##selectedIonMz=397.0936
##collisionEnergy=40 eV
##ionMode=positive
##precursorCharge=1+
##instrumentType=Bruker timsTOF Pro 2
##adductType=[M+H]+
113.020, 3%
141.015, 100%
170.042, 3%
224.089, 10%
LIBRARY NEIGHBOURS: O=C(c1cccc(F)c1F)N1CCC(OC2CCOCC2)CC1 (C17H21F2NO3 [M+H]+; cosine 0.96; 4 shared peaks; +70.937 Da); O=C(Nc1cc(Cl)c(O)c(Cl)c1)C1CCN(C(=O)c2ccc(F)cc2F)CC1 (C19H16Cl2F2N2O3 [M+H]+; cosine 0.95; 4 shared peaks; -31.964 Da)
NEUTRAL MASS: 396.0852
CANDIDATE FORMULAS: C21H20Cl2F2O (+1.0 ppm), C19H16ClF3N2O2 (+2.7 ppm), C15H22Cl2F4O3 (-4.8 ppm), C13H22Cl2N6O2S (-9.8 ppm); 211 CHNOPSFCl formulas within 10 ppm
FORMULA: C19H16ClF3N2O2
FRAGMENTS: 224.089 C12H12F2NO+; 170.042 C8H6F2NO+
GROUPS: amide; benzene ring; piperidine; aryl fluoride; aryl chloride
SMILES: Fc1ccc(NC(=O)C2CCN(C(=O)c3ccc(F)cc3F)CC2)c(Cl)c1
NAME: N-(2-chloro-4-fluorophenyl)-1-(2,4-difluorobenzoyl)piperidine-4-carboxamide
